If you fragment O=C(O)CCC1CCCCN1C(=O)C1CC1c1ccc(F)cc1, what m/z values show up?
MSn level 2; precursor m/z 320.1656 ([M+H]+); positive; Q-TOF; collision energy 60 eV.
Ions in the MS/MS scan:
LARGE (>30%): m/z 145.0456 [C10H6F+] / 115.0546 [C9H7+] / 140.1077 [C8H14NO+] / 133.0458 [C9H6F+] / 109.0453 [C7H6F+] / 125.0394
MEDIUM (5-30%): m/z 135.0611 [C9H8F+] / 163.0557 [C10H8FO+] / 99.0231 [C8H3+] / 173.0516
SMALL (<5%): m/z 162.0489 [C10H7FO+] / 81.0706 [C6H9+] / 122.0970 / 84.0449 [C4H6NO+] / 96.0804 [C6H10N+]
CCS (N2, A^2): 175.4
